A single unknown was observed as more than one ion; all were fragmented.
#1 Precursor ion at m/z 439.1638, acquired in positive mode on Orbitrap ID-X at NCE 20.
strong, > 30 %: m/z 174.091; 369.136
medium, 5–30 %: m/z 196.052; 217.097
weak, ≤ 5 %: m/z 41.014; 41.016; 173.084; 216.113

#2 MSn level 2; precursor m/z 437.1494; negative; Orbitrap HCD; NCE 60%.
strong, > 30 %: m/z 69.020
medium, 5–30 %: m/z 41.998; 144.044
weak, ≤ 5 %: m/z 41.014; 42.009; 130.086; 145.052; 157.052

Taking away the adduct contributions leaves 438.1565 from 439.1638 as [M+H]+; 438.1567 from 437.1494 as [M-H]-.
- Identify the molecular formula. C22H23ClN6O2
- Fragmentation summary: from the [M-H]- precursor, 41.998 CNO-
- What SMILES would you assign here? COc1ccc2[nH]cc(CCNC(=O)CC(Cn3cnnn3)c3ccc(Cl)cc3)c2c1
